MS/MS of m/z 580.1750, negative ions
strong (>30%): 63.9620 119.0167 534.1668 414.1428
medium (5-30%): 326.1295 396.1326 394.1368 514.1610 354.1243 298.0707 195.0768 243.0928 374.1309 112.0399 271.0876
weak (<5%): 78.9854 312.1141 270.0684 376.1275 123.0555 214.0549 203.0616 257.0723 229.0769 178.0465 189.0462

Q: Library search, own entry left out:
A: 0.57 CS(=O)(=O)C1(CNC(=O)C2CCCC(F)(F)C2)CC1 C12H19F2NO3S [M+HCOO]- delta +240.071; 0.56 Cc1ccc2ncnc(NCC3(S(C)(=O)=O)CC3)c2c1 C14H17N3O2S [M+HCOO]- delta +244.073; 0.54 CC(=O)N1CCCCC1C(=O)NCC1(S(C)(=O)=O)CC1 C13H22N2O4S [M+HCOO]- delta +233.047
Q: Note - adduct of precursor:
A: [M+HCOO]-
Q: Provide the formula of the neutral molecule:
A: C23H29F4N3O5S
Q: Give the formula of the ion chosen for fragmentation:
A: C24H30F4N3O7S-
Q: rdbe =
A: 9
Q: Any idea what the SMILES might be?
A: CCC(NC(=O)C(CS(=O)(=O)CC1CC1)NC(c1ccc(F)cc1)C(F)(F)F)C(=O)C(=O)NC1CC1
Q: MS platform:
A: Orbitrap ID-X
Q: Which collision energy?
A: merged NCE 15/20/60
